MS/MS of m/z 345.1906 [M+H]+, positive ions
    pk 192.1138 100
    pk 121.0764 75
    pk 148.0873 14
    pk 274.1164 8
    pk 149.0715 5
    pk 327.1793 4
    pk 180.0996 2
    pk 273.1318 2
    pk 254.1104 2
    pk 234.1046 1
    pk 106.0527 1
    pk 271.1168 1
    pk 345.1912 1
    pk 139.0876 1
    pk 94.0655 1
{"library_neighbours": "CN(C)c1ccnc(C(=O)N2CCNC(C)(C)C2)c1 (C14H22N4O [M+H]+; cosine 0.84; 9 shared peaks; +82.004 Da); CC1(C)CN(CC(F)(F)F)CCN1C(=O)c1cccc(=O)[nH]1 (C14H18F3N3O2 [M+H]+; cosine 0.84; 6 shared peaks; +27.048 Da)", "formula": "C16H23F3N4O", "groups": "amide, tertiary amine, pyridine, piperazine, trifluoromethyl", "smiles": "CN(C)c1ccnc(C(=O)N2CCN(CC(F)(F)F)CC2(C)C)c1", "instrument": "Bruker timsTOF Pro 2", "collision_energy": "40 eV", "ccs": "179.8"}
